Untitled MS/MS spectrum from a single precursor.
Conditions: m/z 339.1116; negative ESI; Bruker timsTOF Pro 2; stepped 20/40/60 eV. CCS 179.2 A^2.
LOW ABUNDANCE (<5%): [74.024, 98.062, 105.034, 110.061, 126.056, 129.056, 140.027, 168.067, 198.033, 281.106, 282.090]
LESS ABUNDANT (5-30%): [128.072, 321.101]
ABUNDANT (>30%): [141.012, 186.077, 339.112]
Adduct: [M-H]-
Formula: C16H21ClN2O4
Groups: amide, benzene ring, aryl chloride
Smiles: Cc1cc(Cl)ccc1OCC(=O)NCC1(C(N)=O)CCOCC1
